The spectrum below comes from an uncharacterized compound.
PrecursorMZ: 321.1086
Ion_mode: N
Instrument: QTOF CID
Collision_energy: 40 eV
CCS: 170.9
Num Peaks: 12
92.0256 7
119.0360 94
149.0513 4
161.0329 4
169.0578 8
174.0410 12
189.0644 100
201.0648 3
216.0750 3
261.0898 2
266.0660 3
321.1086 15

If [M-H]- is correct, the neutral compound is 321.1086 + 1.0073 = 322.1159 Da.
Mass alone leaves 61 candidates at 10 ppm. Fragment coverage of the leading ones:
C9H19N6O5P +1.3 ppm, 97%
C14H13F3N6 +1.5 ppm, 99%
C11H14F4N6O -2.0 ppm, 98%
C13H18ClF3N4 -4.1 ppm, 96%
Result: C14H13F3N6 (+1.5 ppm, RDBE 10). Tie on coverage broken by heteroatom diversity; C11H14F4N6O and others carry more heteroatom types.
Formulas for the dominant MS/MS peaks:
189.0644 C8H8F3N2-, loss of C6H4N4
174.0410 C7H5F3N2-, loss of C7H7N4
169.0578 C8H7F2N2-, loss of C6H5FN4
161.0329 C6H4F3N2-, loss of C8H8N4
149.0513 C8H6FN2-, loss of C6H6F2N4
119.0360 C5H3N4-, loss of C9H9F3N2
92.0256 C4H2N3-, loss of C10H10F3N3
Fragment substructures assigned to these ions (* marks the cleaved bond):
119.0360 *N(*)c1nccnc1C#N
Final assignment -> 3-{4-[4-(trifluoromethyl)-1H-imidazol-2-yl]piperidin-1-yl}pyrazine-2-carbonitrile, C14H13F3N6, N#Cc1nccnc1N1CCC(c2nc(C(F)(F)F)c[nH]2)CC1
